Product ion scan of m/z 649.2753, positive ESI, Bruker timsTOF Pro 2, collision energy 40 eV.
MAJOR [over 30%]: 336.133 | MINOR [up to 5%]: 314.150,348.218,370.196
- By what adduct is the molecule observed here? [2M+Na]+
- Determine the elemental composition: C17H19N3O3
- Formula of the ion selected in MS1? C34H38N6NaO6+
- Major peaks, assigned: 336.133 C17H19N3NaO3+
